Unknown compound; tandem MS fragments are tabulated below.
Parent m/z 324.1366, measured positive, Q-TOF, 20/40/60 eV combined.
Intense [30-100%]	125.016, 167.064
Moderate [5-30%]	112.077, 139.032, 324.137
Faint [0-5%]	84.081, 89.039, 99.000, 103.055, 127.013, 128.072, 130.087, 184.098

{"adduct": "[M+H]+", "formula": "C17H22ClNO3", "smiles": "CC(C)(Cc1cccc(Cl)c1)C(=O)N1CCC(C(=O)O)CC1"}
